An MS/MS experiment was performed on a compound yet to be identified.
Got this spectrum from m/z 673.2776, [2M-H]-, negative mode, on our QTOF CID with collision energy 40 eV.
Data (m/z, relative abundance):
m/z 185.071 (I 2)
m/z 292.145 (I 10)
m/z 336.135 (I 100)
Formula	C19H19N3O3
Smiles	c1(C(=O)O)cccc(CNC(=O)CCc2nc3c(C)cccc3[nH]2)c1
